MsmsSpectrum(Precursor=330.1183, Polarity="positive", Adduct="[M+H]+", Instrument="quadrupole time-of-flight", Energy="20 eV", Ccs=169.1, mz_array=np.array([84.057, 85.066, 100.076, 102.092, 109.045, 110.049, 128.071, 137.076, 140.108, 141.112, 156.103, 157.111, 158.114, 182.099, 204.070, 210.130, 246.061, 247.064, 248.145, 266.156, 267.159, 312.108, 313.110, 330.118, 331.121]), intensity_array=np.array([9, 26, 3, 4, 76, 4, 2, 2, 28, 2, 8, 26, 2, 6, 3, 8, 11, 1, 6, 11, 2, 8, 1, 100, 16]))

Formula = C15H20FNO4S
Smiles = CC(C(=O)NCC1CCCO1)S(=O)(=O)Cc1ccccc1F
